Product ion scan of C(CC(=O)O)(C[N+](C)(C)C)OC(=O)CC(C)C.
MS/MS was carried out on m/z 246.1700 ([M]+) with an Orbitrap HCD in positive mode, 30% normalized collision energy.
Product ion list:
[57.070:2] (C4H9+) | [60.081:8] (C3H10N+) | [85.028:100] (C4H5O2+) | [85.064:3] (C5H9O+) | [144.102:2] (C7H14NO2+) | [187.097:5] (C9H15O4+) | [246.170:4] (C12H24NO4+)
